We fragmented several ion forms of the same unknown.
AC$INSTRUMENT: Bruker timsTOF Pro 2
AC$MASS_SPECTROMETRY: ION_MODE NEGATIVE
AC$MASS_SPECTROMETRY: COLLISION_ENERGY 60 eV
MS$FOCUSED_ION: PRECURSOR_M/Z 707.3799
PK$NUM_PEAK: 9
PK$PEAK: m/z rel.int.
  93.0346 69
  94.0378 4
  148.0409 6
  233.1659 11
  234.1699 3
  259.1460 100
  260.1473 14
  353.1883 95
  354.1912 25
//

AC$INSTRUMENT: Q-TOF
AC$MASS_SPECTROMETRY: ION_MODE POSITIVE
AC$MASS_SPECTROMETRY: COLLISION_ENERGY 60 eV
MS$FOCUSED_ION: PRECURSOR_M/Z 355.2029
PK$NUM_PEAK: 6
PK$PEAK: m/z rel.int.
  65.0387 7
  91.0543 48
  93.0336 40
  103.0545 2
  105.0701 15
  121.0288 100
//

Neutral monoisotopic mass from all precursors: 354.1936 from 707.3799 as [2M-H]-, 354.1956 from 355.2029 as [M+H]+.
1. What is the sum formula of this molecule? C21H26N2O3
2. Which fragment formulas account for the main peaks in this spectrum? from the [M+H]+ precursor, 121.0288 C7H5O2+; 105.0701 C8H9+; 93.0336 C6H5O+; 91.0543 C7H7+; 65.0387 C5H5+
3. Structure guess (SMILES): CC(C)C(CNC(=O)CNC(=O)c1ccc(O)cc1)Cc1ccccc1
